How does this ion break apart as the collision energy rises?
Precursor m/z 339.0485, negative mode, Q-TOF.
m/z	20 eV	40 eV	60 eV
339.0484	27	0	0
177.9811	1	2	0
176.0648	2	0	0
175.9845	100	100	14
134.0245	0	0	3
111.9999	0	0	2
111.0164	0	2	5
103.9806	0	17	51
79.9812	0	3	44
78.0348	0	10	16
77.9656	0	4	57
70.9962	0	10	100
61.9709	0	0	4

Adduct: [M-H]-
Fragments: 175.9845 C5H6NO2S2-, 79.9812 H2NO2S-, 78.0348 C5H4N-, 77.9656 NO2S-
Formula: C14H16N2O4S2
Smiles: CCOc1ccccc1NC(=O)c1sc(S(N)(=O)=O)cc1C
